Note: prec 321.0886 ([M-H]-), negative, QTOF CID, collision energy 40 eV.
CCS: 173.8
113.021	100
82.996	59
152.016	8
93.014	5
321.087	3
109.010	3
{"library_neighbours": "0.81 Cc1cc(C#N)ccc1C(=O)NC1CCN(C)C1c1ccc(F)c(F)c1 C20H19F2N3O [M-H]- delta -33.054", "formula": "C16H16F2N2OS", "precursor_ion": "C16H15F2N2OS-", "fragments": "152.016 C7H6NOS-; 113.021 C6H3F2-; 93.014 C6H2F-; 82.996 C4H3S-", "smiles": "CN1CCC(NC(=O)c2ccsc2)C1c1ccc(F)c(F)c1", "name": "N-[2-(3,4-difluorophenyl)-1-methylpyrrolidin-3-yl]thiophene-3-carboxamide"}
